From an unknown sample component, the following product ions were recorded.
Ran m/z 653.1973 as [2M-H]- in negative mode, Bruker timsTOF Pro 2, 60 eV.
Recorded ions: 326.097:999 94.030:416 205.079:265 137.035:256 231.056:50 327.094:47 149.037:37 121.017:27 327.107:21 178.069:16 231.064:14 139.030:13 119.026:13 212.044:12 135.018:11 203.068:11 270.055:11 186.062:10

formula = C17H14FN3O3
smiles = O=C(NCCc1coc(-c2ccc(F)cc2)n1)c1ccc(O)nc1
